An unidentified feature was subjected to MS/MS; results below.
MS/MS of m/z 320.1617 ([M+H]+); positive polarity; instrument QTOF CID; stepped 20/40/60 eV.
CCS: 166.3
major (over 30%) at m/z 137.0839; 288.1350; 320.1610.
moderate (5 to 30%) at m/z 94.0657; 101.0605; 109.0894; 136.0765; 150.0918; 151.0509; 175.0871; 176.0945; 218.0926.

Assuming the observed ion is [M+H]+, M is 320.1617 - 1.0073 = 319.1544 Da.
Searched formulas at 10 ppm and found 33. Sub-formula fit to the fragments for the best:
C16H21N3O4 +3.8 ppm, 100%
C10H22N7O3P +7.0 ppm, 96%
C9H18FN9O3 +8.6 ppm, 96%
The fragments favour C16H21N3O4 (+3.8 ppm; RDBE 8).
Annotated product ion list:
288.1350 C15H18N3O3+, loss of methanol (CH4O)
175.0871 C10H11N2O+, loss of C6H11NO3
151.0509 C7H7N2O2+, loss of C9H15NO2
150.0918 C9H12NO+, loss of C7H10N2O3
137.0839 C8H11NO+, loss of C8H11N2O3
136.0765 C8H10NO+, loss of C8H12N2O3
109.0894 C7H11N+, loss of C9H11N2O4
101.0605 C5H9O2+, loss of C11H13N3O2
94.0657 C6H8N+, loss of C10H14N2O4
Structural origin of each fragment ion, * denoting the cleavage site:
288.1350 *C1(c2nnc(COc3cccc(N(C)C)c3)o2)CCOC1
151.0509 *Cc1nnc(C2(*)CCOC2)o1
150.0918 *COc1cccc(N(C)C)c1
137.0839 *Oc1cccc(N(C)C)c1
Our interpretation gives 3-{[5-(3-methoxyoxolan-3-yl)-1,3,4-oxadiazol-2-yl]methoxy}-N,N-dimethylaniline (C16H21N3O4): COC1(c2nnc(COc3cccc(N(C)C)c3)o2)CCOC1
